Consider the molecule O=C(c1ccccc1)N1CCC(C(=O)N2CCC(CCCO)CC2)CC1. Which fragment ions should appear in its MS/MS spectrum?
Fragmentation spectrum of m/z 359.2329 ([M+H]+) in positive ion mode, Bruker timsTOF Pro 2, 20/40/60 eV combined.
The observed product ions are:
over 30%:
77.039 [C6H5+]	105.034 [C7H5O+]	359.233 [C21H31N2O3+]
5 to 30%:
144.139 [C8H18NO+]	188.108 [C12H14NO+]	216.102 [C13H14NO2+]
up to 5%:
237.197 [C14H25N2O+]
CCS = 190.4
